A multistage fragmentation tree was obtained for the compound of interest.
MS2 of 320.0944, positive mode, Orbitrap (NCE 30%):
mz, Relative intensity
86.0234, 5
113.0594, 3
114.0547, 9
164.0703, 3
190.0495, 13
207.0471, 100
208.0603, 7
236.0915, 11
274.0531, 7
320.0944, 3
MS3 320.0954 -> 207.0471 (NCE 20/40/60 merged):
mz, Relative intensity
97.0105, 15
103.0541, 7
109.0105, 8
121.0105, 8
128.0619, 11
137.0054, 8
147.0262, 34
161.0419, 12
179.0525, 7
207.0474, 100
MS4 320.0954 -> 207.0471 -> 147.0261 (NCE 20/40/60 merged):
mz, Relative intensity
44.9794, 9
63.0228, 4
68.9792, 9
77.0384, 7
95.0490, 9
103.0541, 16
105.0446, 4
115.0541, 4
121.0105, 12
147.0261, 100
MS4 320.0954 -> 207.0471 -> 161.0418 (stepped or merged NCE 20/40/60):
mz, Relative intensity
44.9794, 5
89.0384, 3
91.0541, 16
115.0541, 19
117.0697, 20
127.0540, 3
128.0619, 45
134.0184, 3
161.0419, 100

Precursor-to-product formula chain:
C16H18NO4S+ -(C5H7NO2)-> C11H11O2S+ -(C2H4O2)-> C9H7S+
C16H18NO4S+ -(C5H7NO2)-> C11H11O2S+ -(CH2O2)-> C10H9S+
Adduct	[M+H]+
Formula	C16H17NO4S
Smiles	CCOC(=O)C1=C(N)OC2=C(C(=O)CCC2)C1c1cccs1
Name	ethyl 2-amino-5-oxo-4-thiophen-2-yl-4,6,7,8-tetrahydrochromene-3-carboxylate
